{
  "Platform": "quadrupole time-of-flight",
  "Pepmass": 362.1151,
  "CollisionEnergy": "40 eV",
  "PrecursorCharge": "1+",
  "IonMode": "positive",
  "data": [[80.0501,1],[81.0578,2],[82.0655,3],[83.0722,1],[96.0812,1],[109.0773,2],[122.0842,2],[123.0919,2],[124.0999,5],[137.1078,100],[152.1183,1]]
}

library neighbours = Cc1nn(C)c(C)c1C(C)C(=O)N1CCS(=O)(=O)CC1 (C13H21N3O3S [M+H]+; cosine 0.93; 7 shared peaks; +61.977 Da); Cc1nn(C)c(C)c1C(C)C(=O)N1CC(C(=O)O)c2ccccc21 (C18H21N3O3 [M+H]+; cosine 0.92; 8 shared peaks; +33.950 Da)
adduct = [M+H]+
candidate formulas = C8H18F3N9S2 (-0.1 ppm), C16H22F2NO2PS (+0.4 ppm), C15H18F3N3O2S (+1.8 ppm); 102 CHNOPSFCl formulas within 10 ppm
formula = C15H18F3N3O2S
fragments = 137.1078 C8H13N2+, 124.0999 C7H12N2+
groups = sulfonamide, benzene ring, pyrazole, trifluoromethyl
smiles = Cc1nn(C)c(C)c1CCNS(=O)(=O)c1ccccc1C(F)(F)F
